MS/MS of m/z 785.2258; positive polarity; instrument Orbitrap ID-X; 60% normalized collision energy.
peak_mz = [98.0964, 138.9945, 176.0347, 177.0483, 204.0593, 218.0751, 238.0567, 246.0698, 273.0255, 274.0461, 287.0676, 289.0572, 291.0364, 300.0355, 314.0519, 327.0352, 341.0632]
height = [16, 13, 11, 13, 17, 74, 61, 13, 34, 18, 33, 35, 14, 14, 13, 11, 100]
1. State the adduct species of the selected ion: [M+H]+
2. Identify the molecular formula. C38H37ClN8O7S
3. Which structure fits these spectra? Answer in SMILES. c1(C)sc2c(c1C)C(c1ccc(Cl)cc1)=NC(CC(=O)NCCCCNC(=O)COc1cccc3c1C(=O)N(C1CCC(=O)NC1=O)C3=O)c1nnc(C)n1-2
4. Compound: dBET1
